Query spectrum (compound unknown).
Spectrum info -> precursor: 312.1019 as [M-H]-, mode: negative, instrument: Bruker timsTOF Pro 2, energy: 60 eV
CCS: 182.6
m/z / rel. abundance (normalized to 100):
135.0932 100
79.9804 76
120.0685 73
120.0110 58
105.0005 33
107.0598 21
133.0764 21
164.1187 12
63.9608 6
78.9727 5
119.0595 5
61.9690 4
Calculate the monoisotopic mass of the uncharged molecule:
313.1096
What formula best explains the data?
C13H19N3O4S
Canonical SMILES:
Cc1nc(C2CCN(S(=O)(=O)C3CC3)CC2)[nH]c1C(=O)O
Name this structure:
2-[1-(cyclopropanesulfonyl)piperidin-4-yl]-4-methyl-1H-imidazole-5-carboxylic acid
